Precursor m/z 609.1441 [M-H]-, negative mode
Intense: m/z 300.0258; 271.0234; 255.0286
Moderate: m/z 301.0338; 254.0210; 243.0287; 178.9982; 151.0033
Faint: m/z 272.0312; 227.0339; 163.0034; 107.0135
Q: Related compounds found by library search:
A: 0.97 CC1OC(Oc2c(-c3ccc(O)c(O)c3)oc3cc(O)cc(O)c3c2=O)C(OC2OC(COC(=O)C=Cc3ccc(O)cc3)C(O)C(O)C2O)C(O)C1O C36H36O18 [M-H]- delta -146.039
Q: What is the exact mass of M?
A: 610.1534
Q: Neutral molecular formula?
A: C27H30O16
Q: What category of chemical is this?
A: Flavonoid glycosides
Q: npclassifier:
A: Shikimates and Phenylpropanoids / Flavonoids
Q: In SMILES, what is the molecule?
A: CC1OC(OCC2OC(Oc3c(-c4ccc(O)c(O)c4)oc4cc(O)cc(O)c4c3=O)C(O)C(O)C2O)C(O)C(O)C1O
Q: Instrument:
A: Orbitrap ID-X
Q: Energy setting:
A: 60% (normalized)
